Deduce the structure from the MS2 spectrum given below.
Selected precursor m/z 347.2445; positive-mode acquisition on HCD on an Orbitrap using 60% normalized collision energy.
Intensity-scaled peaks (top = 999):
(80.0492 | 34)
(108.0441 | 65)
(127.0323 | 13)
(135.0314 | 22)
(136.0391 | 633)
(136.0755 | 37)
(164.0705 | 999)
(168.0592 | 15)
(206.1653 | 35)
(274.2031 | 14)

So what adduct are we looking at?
[M+H]+
If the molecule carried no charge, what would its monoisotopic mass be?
346.2369
State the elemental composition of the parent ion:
C19H31N4O2+
What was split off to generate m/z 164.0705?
C10H21N3
What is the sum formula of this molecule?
C19H30N4O2
Functional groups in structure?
amide; tertiary amine; aniline nitrogen; benzene ring; piperidine; piperazine
Best-matching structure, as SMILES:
CCOc1cc(C(=O)N2CCC(N3CCN(C)CC3)CC2)ccc1N
